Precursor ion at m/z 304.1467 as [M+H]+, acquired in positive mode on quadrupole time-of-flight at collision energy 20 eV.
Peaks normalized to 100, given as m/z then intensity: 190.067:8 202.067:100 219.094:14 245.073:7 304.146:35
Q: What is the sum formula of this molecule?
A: C16H18FN3O2
Q: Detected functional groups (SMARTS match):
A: urea; benzene ring; pyridine; aryl fluoride
Q: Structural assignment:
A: CC(C)NC(=O)NCc1cccnc1Oc1cccc(F)c1
